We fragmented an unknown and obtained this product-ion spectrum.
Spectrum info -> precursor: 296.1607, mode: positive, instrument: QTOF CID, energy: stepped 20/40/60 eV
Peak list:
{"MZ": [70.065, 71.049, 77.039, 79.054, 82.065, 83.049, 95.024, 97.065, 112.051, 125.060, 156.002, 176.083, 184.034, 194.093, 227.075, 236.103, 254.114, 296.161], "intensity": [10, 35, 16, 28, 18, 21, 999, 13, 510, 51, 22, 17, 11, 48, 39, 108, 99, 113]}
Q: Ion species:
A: [M+H]+
Q: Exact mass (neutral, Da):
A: 295.1532
Q: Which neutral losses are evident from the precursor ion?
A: C3H6 (propene) to 254.114
Q: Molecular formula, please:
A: C14H21N3O4
Q: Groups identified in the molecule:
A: carboxylic acid, amide, pyrazole
Q: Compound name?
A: 2-{4-[1-(propan-2-yl)-1H-pyrazole-5-amido]oxan-4-yl}acetic acid
Q: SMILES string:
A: CC(C)n1nccc1C(=O)NC1(CC(=O)O)CCOCC1
